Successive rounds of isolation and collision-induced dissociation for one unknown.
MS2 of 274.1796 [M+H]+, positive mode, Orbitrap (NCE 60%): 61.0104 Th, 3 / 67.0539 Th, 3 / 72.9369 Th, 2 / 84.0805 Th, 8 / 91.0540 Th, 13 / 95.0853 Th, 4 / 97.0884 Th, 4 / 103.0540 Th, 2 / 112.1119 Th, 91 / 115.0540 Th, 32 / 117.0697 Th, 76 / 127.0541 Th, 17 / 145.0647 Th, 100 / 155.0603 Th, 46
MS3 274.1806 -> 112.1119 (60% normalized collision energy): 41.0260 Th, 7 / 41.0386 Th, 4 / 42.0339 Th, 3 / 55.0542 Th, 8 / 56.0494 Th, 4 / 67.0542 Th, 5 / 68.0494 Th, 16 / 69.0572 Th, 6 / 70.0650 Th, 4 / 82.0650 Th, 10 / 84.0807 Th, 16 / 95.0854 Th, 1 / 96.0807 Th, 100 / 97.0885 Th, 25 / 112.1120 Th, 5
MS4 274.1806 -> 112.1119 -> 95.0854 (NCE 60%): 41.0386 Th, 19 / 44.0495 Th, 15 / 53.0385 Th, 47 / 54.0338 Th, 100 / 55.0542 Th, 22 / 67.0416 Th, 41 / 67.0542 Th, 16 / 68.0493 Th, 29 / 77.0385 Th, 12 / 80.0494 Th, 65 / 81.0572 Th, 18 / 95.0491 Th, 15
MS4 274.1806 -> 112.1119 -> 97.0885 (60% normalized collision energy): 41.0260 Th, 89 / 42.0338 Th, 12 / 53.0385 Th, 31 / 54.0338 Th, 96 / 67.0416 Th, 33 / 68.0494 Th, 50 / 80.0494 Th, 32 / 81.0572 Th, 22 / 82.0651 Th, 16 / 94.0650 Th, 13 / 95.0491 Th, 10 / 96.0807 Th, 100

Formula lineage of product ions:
C17H24NO2+ -(C10H10O2)-> C7H14N+ -(H3N)-> C7H11+
C17H24NO2+ -(C10H10O2)-> C7H14N+ -(CH3)-> C6H11N+
Q: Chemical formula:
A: C17H23NO2
Q: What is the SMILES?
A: C1(c2ccccc2)CC1C(=O)N1CCCC1C(C)(C)O
